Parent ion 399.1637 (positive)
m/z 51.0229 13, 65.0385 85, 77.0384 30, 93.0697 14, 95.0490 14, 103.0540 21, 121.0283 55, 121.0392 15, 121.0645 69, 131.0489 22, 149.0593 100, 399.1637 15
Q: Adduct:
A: [M+H]+
Q: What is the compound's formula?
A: C18H21F3N4O3
Q: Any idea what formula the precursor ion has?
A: C18H22F3N4O3+
Q: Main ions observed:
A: 149.0593 C9H9O2+; 131.0489 C9H7O+; 121.0645 C8H9O+; 121.0392 C6H5N2O+; 121.0283 C7H5O2+; 103.0540 C8H7+; 77.0384 C6H5+; 65.0385 C5H5+
Q: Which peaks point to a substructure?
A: 77.0384 = phenyl
Q: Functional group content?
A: amide, benzene ring, piperidine, trifluoromethyl
Q: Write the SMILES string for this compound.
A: CCOc1ccccc1C(=O)N1CCC(n2nc(C(F)(F)F)n(C)c2=O)CC1
Q: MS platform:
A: Orbitrap ID-X, MSn scans merged into one pseudo-MS2
Q: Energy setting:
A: NCE 20/30/40/60 merged
